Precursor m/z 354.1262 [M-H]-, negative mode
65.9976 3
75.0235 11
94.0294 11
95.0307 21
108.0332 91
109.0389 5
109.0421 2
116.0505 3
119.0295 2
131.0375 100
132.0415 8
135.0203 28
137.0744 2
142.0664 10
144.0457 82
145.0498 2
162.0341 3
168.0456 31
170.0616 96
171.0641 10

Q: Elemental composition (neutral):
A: C19H18FN3O3
Q: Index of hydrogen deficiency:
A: 12
Q: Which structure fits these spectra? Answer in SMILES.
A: CCn1cc(NC(=O)CCc2ncc(-c3ccccc3F)o2)ccc1=O
Q: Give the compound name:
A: N-(1-ethyl-6-oxo-1,6-dihydropyridin-3-yl)-3-[5-(2-fluorophenyl)-1,3-oxazol-2-yl]propanamide
Q: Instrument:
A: Bruker timsTOF Pro 2
Q: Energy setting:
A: 60 eV
Q: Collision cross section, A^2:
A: 185.9
